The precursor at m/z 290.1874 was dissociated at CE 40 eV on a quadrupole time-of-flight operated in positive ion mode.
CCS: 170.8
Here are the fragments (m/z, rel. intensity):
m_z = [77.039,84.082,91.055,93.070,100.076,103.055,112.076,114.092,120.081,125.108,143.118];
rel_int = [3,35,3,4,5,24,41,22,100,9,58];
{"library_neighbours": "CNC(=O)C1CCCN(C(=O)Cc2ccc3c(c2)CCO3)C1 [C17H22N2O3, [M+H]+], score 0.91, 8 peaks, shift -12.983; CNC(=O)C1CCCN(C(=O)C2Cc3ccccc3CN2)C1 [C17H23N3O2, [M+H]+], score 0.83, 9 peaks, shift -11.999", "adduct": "[M+H]+", "neutral_mass": "289.1790", "formula": "C16H23N3O2", "precursor_ion": "C16H24N3O2+", "diagnostic_ions": "120.081 = phenylalanine immonium, 91.055 = benzyl/tropylium, 84.082 = tetrahydropyridinium (piperidine type), 77.039 = phenyl", "smiles": "N(C)C(=O)C1CCCN(C(=O)C(N)Cc2ccccc2)C1", "name": "1-(2-amino-3-phenylpropanoyl)-N-methylpiperidine-3-carboxamide"}
